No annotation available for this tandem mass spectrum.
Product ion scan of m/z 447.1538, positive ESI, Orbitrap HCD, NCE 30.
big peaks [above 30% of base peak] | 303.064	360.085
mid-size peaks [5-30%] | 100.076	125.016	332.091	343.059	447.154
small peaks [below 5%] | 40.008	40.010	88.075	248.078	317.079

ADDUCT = [M+H]+
FORMULA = C20H23ClN6O4
SMILES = Cn1c(=O)n(Cc2ccc(Cl)cc2)c(=O)c2c1nc(CN1CCOCC1)n2CC(N)=O
